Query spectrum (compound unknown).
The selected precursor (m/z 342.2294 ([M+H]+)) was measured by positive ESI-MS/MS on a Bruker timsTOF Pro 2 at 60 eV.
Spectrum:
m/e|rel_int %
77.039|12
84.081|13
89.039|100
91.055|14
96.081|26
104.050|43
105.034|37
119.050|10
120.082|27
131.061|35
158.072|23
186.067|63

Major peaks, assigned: 186.067 C10H8N3O+, 104.050 C7H6N+, 89.039 C7H5+
Fragment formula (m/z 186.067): C10H8N3O+
Formula: C19H27N5O
Ring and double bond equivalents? 9
Molecular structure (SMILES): CC(C)N1CCCC(CNC(=O)c2ccc(Cn3cncn3)cc2)C1
Give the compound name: N-{[1-(propan-2-yl)piperidin-3-yl]methyl}-4-[(1H-1,2,4-triazol-1-yl)methyl]benzamide
